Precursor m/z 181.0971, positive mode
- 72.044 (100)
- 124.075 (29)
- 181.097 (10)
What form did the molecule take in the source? [M]+
What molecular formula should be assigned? C9H13N2O2+
Major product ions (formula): 72.044 C3H6NO+
Assign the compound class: Pyridines and derivatives / Methylpyridines
Which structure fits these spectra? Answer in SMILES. CN(C)C(=O)Oc1ccc[n+](C)c1
Which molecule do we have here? pyridostigmine
Which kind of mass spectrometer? Orbitrap ID-X
Collision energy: NCE 30
